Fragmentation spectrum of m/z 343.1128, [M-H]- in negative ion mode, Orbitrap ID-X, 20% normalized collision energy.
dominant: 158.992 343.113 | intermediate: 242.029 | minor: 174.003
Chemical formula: C15H21FN2O4S
What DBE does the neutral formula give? 6
Propose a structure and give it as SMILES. C(CCC(=O)N1CCOC(C)C1)NS(=O)(=O)c1ccc(F)cc1
